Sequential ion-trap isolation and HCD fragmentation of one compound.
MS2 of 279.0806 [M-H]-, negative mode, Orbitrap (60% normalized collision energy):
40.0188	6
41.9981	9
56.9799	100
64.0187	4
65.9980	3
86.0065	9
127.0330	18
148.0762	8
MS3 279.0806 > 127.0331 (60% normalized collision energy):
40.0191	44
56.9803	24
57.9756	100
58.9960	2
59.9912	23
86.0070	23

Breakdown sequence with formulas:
C13H15N2O3S- -(C8H8O3)-> C5H7N2S-
Question: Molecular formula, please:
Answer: C13H16N2O3S
Question: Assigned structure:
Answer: O=C(O)c1csc(CCNC(=O)C2CC=CCC2)n1
